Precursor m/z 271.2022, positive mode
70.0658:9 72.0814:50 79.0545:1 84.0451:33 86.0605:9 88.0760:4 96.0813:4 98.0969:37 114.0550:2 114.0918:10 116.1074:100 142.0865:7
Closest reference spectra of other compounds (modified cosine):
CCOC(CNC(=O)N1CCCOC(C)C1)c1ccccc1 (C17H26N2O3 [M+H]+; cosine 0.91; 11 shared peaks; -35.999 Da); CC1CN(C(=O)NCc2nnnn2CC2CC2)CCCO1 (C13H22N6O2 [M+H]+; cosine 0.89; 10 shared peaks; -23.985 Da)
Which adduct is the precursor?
[M+H]+
MolecularFormula:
C14H26N2O3
Main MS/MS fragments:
116.1074 C6H14NO+; 114.0918 C6H12NO+; 98.0969 C6H12N+; 84.0451 C4H6NO+; 72.0814 C4H10N+
Going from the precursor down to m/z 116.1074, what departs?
C8H13NO2
Structure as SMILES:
CC(C)OC1CC(NC(=O)N2CCCOC(C)C2)C1
Which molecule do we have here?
2-methyl-N-[(1s,3s)-3-(propan-2-yloxy)cyclobutyl]-1,4-oxazepane-4-carboxamide
MS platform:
Bruker timsTOF Pro 2
CE:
40 eV
Collision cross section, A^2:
165.4
